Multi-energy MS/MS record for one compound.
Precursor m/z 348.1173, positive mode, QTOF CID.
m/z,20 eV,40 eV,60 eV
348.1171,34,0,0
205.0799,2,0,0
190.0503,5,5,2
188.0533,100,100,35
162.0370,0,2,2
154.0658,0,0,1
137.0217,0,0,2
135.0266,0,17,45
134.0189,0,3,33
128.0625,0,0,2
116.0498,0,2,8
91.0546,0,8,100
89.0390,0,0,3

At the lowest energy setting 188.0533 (C11H10NS+) is the base peak; at the highest, 91.0546 (C7H7+) is.
How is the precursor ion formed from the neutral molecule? [M+H]+. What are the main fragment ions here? 188.0533 C11H10NS+; 91.0546 C7H7+. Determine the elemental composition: C20H17N3OS. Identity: 2-(4-cyanophenyl)-N-[1-(4-phenyl-1,3-thiazol-2-yl)ethyl]acetamide. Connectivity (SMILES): CC(NC(=O)Cc1ccc(C#N)cc1)c1nc(-c2ccccc2)cs1.
